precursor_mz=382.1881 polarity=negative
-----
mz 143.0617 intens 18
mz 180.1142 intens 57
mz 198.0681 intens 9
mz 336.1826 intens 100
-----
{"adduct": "[M+HCOO]-", "neutral_mass": "337.1903", "candidate_formulas": "C19H31NS2 (+0.3 ppm), C19H23N5O (-1.1 ppm), C19H28FNOS (+6.9 ppm), C15H29ClFN3O2 (-9.9 ppm); 21 CHNOPSFCl formulas within 10 ppm", "formula": "C19H23N5O", "groups": "amide; benzene ring; pyrazole", "smiles": "CCn1cc(C(=O)NCc2ccc(-c3ccn[nH]3)cc2)c(C(C)C)n1", "instrument": "Bruker timsTOF Pro 2", "collision_energy": "40 eV", "ccs": "201.7"}
